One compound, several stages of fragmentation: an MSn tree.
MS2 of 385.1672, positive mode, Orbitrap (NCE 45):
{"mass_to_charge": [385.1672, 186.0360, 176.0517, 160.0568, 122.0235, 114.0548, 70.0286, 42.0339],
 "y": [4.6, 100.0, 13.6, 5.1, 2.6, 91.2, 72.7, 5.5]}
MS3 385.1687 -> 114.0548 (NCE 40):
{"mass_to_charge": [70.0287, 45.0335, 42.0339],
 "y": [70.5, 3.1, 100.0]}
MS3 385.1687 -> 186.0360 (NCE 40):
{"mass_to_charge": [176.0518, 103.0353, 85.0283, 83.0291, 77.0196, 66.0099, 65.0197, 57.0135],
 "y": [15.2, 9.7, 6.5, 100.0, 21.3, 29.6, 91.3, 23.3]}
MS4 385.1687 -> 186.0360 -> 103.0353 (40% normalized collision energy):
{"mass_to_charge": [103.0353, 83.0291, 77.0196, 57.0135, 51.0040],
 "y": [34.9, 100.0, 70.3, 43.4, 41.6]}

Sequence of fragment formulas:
C17H23F2N4O4+ -(C12H15F2N3O2)-> C5H8NO2+
C17H23F2N4O4+ -(C9H17N3O2)-> C8H6F2NO2+
{"adduct": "[M+H]+", "formula": "C17H22F2N4O4", "smiles": "O=C(c1ccnc(OCC(F)F)c1)N1CCN(C(=O)N2CCOCC2)CC1", "name": "4-{4-[2-(2,2-difluoroethoxy)pyridine-4-carbonyl]piperazine-1-carbonyl}morpholine"}
